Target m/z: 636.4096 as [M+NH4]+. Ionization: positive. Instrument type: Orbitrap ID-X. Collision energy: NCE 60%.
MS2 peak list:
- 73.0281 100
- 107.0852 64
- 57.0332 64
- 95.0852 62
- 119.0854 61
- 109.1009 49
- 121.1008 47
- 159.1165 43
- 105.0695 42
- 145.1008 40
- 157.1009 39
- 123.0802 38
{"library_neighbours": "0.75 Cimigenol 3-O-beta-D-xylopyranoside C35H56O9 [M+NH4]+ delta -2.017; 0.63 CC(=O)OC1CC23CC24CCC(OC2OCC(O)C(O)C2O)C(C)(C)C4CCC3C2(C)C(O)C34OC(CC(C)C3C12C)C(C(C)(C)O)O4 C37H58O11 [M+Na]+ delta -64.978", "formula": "C35H54O9", "fragments": "159.1165 C12H15+; 121.1008 C9H13+; 119.0854 C9H11+; 109.1009 C8H13+; 107.0852 C8H11+; 95.0852 C7H11+; 73.0281 C3H5O2+; 57.0332 C3H5O+", "class": "Steroids and steroid derivatives / Cycloartanols and derivatives", "np_class": "Terpenoids / Triterpenoids / Cycloartane triterpenoids", "smiles": "C1=C2C3(CCC4(C)C5C(C)CC6OC5(OC6C(C)(C)O)C(O)C24C)CC32CCC(OC3OCC(O)C(O)C3O)C(C)(C)C2C1", "reported_from": "Actaea simplex"}
